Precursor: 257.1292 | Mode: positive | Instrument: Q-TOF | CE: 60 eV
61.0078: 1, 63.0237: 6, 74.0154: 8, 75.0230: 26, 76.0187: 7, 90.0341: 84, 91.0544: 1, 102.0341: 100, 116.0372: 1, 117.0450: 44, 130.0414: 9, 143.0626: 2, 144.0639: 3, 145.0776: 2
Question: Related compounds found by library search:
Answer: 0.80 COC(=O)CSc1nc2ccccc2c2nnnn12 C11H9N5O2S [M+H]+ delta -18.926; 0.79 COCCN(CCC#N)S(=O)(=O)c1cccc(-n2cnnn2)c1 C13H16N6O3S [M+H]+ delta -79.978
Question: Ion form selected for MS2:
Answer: [M+H-H2O]+
Question: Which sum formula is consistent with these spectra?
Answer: C15H18N2O3
Question: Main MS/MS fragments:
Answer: 117.0450 C7H5N2+; 102.0341 C7H4N+; 90.0341 C6H4N+; 75.0230 C6H3+; 74.0154 C6H2+
Question: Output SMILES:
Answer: C(#N)c1cccc(NC(=O)CC(CC)(CC)C(=O)O)c1
Question: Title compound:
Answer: 3-[(3-cyanophenyl)carbamoyl]-2,2-diethylpropanoic acid
